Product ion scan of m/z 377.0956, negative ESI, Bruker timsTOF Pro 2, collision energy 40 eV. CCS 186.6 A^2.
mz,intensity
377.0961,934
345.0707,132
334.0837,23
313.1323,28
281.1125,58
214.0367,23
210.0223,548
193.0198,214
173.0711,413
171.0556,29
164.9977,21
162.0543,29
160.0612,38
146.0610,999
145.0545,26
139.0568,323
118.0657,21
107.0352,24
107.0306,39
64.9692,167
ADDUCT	[M-H]-
FORMULA	C18H19FN2O4S
SMILES	COCc1cc(CNS(=O)(=O)c2ccc3c(c2)C(=O)NCC3)ccc1F
